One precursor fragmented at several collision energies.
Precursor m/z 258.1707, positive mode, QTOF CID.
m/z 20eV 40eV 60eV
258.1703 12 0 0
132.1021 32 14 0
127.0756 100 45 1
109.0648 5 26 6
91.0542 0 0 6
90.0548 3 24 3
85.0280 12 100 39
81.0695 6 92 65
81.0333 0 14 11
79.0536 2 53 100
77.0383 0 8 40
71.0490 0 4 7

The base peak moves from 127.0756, C7H11O2+, at the lowest energy to 79.0536, C6H7+, at the highest.
1. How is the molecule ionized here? [M+H]+
2. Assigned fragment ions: 132.1021 C6H14NO2+, 127.0756 C7H11O2+, 109.0648 C7H9O+, 90.0548 C3H8NO2+, 85.0280 C4H5O2+, 81.0695 C6H9+, 81.0333 C5H5O+, 79.0536 C6H7+
3. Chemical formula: C13H23NO4
4. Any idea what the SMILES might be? COC(=O)CN(C(=O)CCC1CCCO1)C(C)C
